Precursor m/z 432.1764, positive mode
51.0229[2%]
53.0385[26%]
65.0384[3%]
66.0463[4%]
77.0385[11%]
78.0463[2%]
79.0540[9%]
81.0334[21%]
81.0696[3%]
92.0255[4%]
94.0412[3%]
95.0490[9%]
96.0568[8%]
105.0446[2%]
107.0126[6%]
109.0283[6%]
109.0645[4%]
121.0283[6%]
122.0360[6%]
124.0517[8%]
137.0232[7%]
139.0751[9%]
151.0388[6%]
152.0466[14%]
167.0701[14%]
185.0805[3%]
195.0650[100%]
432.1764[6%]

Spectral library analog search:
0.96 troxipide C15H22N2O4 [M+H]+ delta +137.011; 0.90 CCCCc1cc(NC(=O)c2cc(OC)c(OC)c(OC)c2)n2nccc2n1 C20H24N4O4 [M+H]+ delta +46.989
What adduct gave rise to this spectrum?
[M+H]+
Formulas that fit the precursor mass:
C19H27F2N3O4S (+0.2 ppm), C21H25N3O7 (-0.3 ppm), C18H26FN3O8 (-2.9 ppm), C23H19F2N7 (+4.9 ppm); 78 CHNOPSFCl formulas within 5 ppm
What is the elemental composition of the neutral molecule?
C21H25N3O7
Loss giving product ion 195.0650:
C11H15N3O3
Total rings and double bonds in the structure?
11
Structure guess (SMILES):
COc1cc(C(=O)Nc2cc(C(=O)N3CCOCC3)cn(C)c2=O)cc(OC)c1OC
Which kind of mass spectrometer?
Orbitrap ID-X, MSn scans merged into one pseudo-MS2
Which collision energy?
merged NCE 15/20/40/60
